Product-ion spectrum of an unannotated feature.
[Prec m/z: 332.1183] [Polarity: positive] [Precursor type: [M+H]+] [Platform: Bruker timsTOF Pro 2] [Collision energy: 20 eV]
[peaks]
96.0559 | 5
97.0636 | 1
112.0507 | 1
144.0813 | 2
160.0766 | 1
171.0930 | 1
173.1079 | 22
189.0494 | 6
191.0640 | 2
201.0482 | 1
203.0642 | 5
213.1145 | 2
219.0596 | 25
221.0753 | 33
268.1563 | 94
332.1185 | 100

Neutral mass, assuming [M+H]+: 332.1183 - 1.0073 = 331.1110 Da.
60 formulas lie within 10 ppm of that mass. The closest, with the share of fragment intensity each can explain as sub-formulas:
C12H18FN5O3S -1.3 ppm, 98%
C15H17N5O2S +2.2 ppm, 100%
C13H22N3O3PS -2.8 ppm, 99%
Fragment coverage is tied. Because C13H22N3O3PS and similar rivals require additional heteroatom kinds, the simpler C15H17N5O2S is chosen (+2.2 ppm; RDBE 10).
Annotated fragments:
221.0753 C11H13N2OS+, loss of C4H5N3O
219.0596 C11H11N2OS+, loss of C4H7N3O
203.0642 C11H11N2S+, loss of C4H7N3O2
189.0494 C10H9N2S+, loss of C5H9N3O2
173.1079 C11H13N2+, loss of C4H5N3O2S
96.0559 C4H6N3+, loss of C11H12N2O2S
Q: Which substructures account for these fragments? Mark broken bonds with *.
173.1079 *c1nccn1-c1cccc(C)c1C
96.0559 *Cc1ncnn1C
Result: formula C15H17N5O2S, SMILES c1(CS(=O)(=O)c2nccn2-c2cccc(C)c2C)ncnn1C
